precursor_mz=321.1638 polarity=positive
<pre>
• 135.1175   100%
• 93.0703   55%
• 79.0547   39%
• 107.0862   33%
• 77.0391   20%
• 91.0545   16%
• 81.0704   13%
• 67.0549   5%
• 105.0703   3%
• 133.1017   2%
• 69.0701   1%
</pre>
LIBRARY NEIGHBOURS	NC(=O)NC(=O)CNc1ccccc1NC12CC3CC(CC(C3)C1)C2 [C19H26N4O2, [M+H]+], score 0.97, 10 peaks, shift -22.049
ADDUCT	[M+H]+
NEUTRAL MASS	320.1558
FORMULA	C17H24N2O2S
NAME	N-(adamantan-1-yl)-2-{[(5-methyl-1,2-oxazol-3-yl)methyl]sulfanyl}acetamide
SMILES	n1oc(C)cc1CSCC(=O)NC12CC3CC(CC(C3)C1)C2
INSTRUMENT	Bruker timsTOF Pro 2
COLLISION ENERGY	60 eV
CCS	180.4
